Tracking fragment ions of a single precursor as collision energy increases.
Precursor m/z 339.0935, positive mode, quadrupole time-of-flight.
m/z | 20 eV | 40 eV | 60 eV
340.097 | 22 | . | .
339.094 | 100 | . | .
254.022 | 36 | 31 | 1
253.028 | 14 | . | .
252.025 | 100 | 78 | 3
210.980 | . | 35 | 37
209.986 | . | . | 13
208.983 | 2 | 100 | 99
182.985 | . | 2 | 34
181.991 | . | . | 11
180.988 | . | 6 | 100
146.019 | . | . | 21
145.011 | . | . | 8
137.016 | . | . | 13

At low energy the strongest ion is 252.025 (C12H11ClNOS+), but at high energy 180.988 (C9H6ClS+) outgrows it.
Which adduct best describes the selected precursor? [M+H]+. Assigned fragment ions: 252.025 C12H11ClNOS+, 208.983 C10H6ClOS+, 180.988 C9H6ClS+, 146.019 C9H6S+. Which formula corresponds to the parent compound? C16H19ClN2O2S. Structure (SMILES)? Cc1ccc2c(Cl)c(C(=O)NCCN3CCOCC3)sc2c1.
